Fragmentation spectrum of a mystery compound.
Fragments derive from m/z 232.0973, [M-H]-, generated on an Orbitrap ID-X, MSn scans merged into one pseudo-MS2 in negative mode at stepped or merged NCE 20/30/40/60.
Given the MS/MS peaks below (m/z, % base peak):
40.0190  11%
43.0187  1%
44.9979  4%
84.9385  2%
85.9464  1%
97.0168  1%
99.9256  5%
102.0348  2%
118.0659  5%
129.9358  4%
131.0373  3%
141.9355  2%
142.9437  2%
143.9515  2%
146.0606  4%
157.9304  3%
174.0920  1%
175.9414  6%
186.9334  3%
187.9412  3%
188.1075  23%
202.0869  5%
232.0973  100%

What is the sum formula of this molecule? C13H15NO3
Which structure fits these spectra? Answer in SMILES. CC(c1ccccc1)N1CC(C(=O)O)CC1=O
